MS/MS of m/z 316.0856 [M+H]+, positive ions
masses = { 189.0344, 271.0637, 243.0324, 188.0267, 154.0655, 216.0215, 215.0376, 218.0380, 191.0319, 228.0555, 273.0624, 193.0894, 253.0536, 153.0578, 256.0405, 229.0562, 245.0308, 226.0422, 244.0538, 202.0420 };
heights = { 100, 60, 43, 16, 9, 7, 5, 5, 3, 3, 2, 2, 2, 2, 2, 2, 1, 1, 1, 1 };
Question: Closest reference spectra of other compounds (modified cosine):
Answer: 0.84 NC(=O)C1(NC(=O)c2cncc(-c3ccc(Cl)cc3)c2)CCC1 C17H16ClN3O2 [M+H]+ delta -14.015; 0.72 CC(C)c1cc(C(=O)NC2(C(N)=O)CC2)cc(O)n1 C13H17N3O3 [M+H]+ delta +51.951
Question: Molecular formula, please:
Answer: C16H14ClN3O2
Question: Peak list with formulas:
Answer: 271.0637 C15H12ClN2O+, 243.0324 C13H8ClN2O+, 188.0267 C11H7ClN+
Question: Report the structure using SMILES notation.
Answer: NC(=O)C1(NC(=O)c2cncc(-c3ccc(Cl)cc3)c2)CC1
Question: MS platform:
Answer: Bruker timsTOF Pro 2
Question: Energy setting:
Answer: 40 eV
